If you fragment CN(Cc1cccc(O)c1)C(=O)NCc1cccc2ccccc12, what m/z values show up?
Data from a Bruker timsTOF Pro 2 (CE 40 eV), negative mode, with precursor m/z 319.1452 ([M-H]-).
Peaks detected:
• [93.034]=5 C6H5O-
• [106.043]=55 C7H6O-
• [121.052]=2 C7H7NO-
• [127.055]=4 C10H7-
• [134.061]=3 C8H8NO-
• [136.076]=100 C8H10NO-
Ion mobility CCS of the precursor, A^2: 178.3
